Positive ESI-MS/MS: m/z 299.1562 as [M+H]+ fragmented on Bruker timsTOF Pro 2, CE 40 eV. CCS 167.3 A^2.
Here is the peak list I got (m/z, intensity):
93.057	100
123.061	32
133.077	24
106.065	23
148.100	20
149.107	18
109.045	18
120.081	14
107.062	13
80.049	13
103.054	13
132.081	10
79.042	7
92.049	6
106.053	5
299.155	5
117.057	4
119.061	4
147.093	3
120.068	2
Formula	C18H19FN2O
Smiles	O=C(CCc1ccccc1F)N(Cc1ccncc1)C1CC1
